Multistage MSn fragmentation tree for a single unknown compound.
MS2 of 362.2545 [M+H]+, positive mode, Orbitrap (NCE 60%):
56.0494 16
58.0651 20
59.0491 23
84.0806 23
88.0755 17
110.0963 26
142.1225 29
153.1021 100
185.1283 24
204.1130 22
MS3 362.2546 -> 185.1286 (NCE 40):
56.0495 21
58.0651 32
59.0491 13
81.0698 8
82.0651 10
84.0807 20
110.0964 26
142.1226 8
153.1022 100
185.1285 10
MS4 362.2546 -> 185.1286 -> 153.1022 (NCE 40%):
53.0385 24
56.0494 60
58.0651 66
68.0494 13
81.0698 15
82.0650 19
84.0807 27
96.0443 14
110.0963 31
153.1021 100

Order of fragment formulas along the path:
C19H32N5O2+ -(C10H15N3)-> C9H17N2O2+ -(CH4O)-> C8H13N2O+
1. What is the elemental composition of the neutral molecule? C19H31N5O2
2. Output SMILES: COCCN1CCC(NC(=O)N2CCc3cnc(C(C)C)nc3C2)CC1
